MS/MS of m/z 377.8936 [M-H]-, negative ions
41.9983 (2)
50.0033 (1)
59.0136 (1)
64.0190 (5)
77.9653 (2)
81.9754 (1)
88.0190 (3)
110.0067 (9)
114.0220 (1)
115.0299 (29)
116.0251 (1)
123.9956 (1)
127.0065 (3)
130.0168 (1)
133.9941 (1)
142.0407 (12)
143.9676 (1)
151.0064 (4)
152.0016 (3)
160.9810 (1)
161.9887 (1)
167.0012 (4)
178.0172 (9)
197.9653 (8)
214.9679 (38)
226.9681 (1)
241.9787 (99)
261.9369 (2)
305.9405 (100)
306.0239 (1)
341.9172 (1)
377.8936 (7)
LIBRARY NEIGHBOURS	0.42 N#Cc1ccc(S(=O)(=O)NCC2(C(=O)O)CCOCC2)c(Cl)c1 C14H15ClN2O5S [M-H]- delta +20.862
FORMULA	C8H8Cl3N3O4S2
PRECURSOR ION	C8H7Cl3N3O4S2-
FRAGMENTS	305.9405 C8H5ClN3O4S2-, 241.9787 C8H5ClN3O2S-, 214.9679 C7H4ClN2O2S-, 110.0067 C5H4NS-
CLASS	Benzothiadiazines
GROUPS	aniline nitrogen, sulfonamide, benzene ring, aryl chloride
SMILES	O=S1(=O)NC(C(Cl)Cl)Nc2cc(Cl)c(S(N)(=O)=O)cc21
INSTRUMENT	Orbitrap ID-X, MSn scans merged into one pseudo-MS2
COLLISION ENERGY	NCE 15/20/40/60 merged
